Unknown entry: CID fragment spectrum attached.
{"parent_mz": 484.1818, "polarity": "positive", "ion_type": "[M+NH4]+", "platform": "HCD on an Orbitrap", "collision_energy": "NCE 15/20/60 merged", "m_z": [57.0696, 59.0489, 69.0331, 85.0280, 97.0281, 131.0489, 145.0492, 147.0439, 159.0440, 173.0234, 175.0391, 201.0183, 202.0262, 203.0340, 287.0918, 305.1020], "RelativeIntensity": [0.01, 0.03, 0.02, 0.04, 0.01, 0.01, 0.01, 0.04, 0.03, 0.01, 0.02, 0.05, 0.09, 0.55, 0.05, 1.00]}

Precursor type [M+NH4]+; M(neutral) = 484.1818 - 18.0338 = 466.1480 Da.
How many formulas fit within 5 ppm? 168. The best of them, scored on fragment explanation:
C17H23N8O6P +0.3 ppm, 100%
C15H25F2N8O3PS +0.8 ppm, 97%
C23H30O6S2 -0.9 ppm, 100%
C22H26O11 +1.0 ppm, 100%
Coverage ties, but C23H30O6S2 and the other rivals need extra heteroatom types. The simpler C22H26O11 is right (+1.0 ppm; RDBE 10).
MS2 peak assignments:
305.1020 C16H17O6+, loss of C6H13NO5
287.0918 C16H15O5+, loss of C6H15NO6
203.0340 C11H7O4+, loss of C11H23NO7
202.0262 C11H6O4+, loss of C11H24NO7
201.0183 C11H5O4+, loss of C11H25NO7
159.0440 C10H7O2+, loss of C12H23NO9
85.0280 C4H5O2+, loss of C18H25NO9
The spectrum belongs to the C22H26O11 compound CC(C)(OC1OC(CO)C(O)C(O)C1O)C(O)COc1c2ccoc2cc2oc(=O)ccc12.
